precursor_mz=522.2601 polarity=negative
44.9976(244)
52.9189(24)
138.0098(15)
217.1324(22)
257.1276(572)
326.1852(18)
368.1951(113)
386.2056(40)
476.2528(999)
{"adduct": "[M+HCOO]-", "neutral_mass": "477.2628", "candidate_formulas": "C18H41FN3O8P (+0.8 ppm), C18H33F2N9O4 (-1.0 ppm), C28H35N3O4 (-1.8 ppm), C29H31N7 (-4.6 ppm); 64 CHNOPSFCl formulas within 5 ppm", "formula": "C28H35N3O4", "precursor_ion": "C29H36N3O6-", "smiles": "COc1ccc(C(=O)N(C2CCCC2)C2(C(=O)NCc3ccccc3)CCN(C(C)=O)CC2)cc1", "name": "1-ACETYL-N-BENZYL-4-(N-CYCLOPENTYL4-METHOXYBENZAMIDO)PIPERIDINE-4-CARBOXAMIDE", "instrument": "Orbitrap ID-X", "collision_energy": "NCE 15"}
